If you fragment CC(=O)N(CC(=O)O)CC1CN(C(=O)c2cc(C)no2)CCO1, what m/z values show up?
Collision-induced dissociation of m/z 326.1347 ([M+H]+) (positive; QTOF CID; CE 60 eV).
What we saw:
DOMINANT (above 30% of base peak) at m/z 82.029, 110.024.
INTERMEDIATE (5-30%) at m/z 68.050, 84.080, 109.039, 114.056, 154.051.
MINOR (below 5%) at m/z 72.044, 82.065, 84.044, 112.076.
CCS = 171.1
